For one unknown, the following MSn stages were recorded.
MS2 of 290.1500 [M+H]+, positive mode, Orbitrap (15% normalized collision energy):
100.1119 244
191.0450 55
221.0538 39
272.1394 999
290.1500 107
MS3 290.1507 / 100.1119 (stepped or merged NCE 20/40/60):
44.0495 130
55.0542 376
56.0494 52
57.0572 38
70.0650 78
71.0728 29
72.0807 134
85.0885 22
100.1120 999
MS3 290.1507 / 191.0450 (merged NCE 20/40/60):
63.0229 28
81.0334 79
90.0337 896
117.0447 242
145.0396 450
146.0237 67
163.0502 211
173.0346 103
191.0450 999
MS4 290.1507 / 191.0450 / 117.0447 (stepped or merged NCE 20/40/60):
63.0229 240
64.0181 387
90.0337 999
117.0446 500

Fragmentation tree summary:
C15H20N3O3+, minus C9H6N2O3 gives C6H14N+
{"formula": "C15H19N3O3", "smiles": "c12ccccc1c(C(=O)N(CC)CC(C)(C)O)n[nH]c2=O"}
